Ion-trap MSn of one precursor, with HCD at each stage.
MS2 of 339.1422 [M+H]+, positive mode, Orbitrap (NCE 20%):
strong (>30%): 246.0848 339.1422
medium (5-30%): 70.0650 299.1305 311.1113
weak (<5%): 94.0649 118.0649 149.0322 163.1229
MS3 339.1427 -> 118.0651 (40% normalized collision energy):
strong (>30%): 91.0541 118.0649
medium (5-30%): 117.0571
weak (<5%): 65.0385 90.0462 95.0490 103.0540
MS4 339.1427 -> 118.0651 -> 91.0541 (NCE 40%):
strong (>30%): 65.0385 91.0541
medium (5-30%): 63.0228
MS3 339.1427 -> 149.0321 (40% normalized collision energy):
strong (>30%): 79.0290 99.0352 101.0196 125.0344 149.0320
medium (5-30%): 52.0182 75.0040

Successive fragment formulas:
C16H18F3N4O+ -(C8H10F3N3O)-> C8H8N+ -(CHN)-> C7H7+
C16H18F3N4O+ -(C11H14N2O)-> C5H4F3N2+
formula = C16H17F3N4O
smiles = O=C(Cn1ccc(C(F)(F)F)n1)N1CCC(Nc2ccccc2)C1
